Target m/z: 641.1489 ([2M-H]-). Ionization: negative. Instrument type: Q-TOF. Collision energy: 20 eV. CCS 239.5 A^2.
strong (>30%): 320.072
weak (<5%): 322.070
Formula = C14H15N3O4S
Rdbe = 9
